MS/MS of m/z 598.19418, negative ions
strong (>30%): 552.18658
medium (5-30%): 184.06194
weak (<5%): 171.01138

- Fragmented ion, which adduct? [M+HCOO]-
- Formula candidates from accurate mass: C26H23F4N9O (-0.3 ppm), C30H33ClFN3O2S (-1.1 ppm), C20H33FN5O10P (+1.9 ppm), C16H33F2N7O10S (-3.2 ppm), C35H33Cl2NO (+3.7 ppm); 240 CHNOPSFCl formulas within 5 ppm
- Suggest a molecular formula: C26H23F4N9O
- Major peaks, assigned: 552.18658 C26H22F4N9O-
- What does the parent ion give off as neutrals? CH2O2 (formic acid from the adduct) to 552.18658
- Anyone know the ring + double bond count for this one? 18
- Superclass/class: Organoheterocyclic compounds > Pyridines and derivatives > Pyridinecarboxylic acids and derivatives
- Propose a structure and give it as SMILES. N#CCC1(n2cc(-c3ncnc4[nH]ccc34)cn2)CN(C2CCN(C(=O)c3ccnc(C(F)(F)F)c3F)CC2)C1
- Which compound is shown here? Itacitinib
- Which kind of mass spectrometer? Orbitrap ID-X
- Which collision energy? 20% (normalized)
